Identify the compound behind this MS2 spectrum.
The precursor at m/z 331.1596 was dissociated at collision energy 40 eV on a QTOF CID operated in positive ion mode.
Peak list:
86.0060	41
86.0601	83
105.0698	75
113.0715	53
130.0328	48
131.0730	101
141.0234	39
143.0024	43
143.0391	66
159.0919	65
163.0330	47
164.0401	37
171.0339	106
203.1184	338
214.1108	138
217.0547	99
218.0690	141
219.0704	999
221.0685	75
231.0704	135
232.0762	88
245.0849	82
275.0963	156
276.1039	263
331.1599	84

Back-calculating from [M+H]+, 331.1596 - 1.0073 yields a neutral mass of 330.1523 Da.
The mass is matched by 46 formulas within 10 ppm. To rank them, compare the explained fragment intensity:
C17H22N4OS +2.7 ppm, 91%
C14H20F2N4O3 +6.0 ppm, 83%
C10H19FN10S +7.4 ppm, 80%
C17H28ClO2P +2.4 ppm, 78%
C11H21F3N4O4 +2.5 ppm, 77%
The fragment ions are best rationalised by C17H22N4OS (delta +2.7 ppm, RDBE 9).
Annotated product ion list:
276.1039 C13H16N4OS+, loss of C4H7
275.0963 C13H15N4OS+, loss of C4H8
245.0849 C12H13N4S+, loss of C5H10O
231.0704 C11H11N4S+, loss of C6H12O
219.0704 C10H11N4S+, loss of C7H12O
217.0547 C10H9N4S+, loss of C7H14O
86.0601 C4H8NO+, loss of C13H15N3S
Note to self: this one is C=C(C)CSc1nnc(N2CCOCC2)n1-c1cccc(C)c1, C17H22N4OS.
